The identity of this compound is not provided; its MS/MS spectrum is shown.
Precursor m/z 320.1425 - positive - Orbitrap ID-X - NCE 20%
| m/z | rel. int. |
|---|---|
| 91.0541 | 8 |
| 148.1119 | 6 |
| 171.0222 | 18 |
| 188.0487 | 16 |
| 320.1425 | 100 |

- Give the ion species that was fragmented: [M+H]+
- So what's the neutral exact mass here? 319.1354
- Report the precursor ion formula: C16H22N3O2S+
- Determine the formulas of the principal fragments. 188.0487 C6H10N3O2S+, 171.0222 C6H7N2O2S+, 148.1119 C10H14N+, 91.0541 C7H7+
- Deduce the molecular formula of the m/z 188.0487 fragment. C6H10N3O2S+
- What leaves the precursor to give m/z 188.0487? C10H12
- Fingerprint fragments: 91.0541 = benzyl/tropylium
- What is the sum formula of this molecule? C16H21N3O2S
- RDB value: 8
- Detected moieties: sulfonamide; benzene ring; pyridine
- What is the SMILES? Cc1cc(S(=O)(=O)NC(C)CCc2ccccc2)cnc1N
